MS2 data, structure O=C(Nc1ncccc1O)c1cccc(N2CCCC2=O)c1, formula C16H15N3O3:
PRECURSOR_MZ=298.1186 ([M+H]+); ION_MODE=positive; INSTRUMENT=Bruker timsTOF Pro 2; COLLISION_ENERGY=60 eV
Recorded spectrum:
{77.039:21%, 91.055:24%, 104.050:85%, 105.070:12%, 115.055:39%, 117.058:68%, 118.029:13%, 130.066:14%, 131.073:14%, 132.045:60%, 132.082:24%, 160.076:100%}
